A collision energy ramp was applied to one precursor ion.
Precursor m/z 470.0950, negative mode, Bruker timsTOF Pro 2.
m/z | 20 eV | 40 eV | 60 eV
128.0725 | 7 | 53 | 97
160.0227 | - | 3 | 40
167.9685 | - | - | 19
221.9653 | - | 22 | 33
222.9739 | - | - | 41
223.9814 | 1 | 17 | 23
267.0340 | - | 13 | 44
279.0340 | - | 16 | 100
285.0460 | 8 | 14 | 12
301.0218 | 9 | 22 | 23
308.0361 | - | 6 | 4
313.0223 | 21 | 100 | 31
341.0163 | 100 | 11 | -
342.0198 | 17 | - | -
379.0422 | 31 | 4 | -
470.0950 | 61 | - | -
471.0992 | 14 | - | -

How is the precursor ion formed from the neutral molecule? [M-H]-
What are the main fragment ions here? 341.0163 C17H10ClN2O2S-, 313.0223 C16H10ClN2OS-, 301.0218 C15H10ClN2OS-, 267.0340 C15H8ClN2O-, 222.9739 C9H4ClN2OS-, 128.0725 C6H10NO2-
Deduce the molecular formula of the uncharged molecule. C23H22ClN3O4S
Top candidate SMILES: C1CC(C(=O)O)CCN1C(=O)CSc1nc2cc(Cl)ccc2c(=O)n1Cc1ccccc1
